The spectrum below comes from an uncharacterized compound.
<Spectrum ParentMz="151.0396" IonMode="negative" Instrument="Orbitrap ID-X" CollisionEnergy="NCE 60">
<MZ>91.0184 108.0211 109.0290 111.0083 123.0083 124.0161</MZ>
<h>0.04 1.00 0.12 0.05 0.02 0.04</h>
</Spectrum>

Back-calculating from [M-H]-, 151.0396 + 1.0073 yields a neutral mass of 152.0469 Da.
How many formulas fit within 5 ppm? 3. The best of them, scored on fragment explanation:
C6H10F2S -1.7 ppm, 9%
C3H9ClN4O +2.6 ppm, 0%
C8H8O3 -3.1 ppm, 100%
Alternative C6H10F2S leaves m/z 108.0211 unexplained; C8H8O3 annotates it as C6H4O2-.
Assigned: C8H8O3; ppm error -3.1; rings + double bonds 5.
MS2 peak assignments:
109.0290 C6H5O2-, loss of C2H2O
108.0211 C6H4O2-, loss of C2H3O
91.0184 C6H3O-, loss of C2H4O2
Identity: 3',4'-Dihydroxyacetophenone, C8H8O3, structure c1c(C(C)=O)ccc(O)c1O.
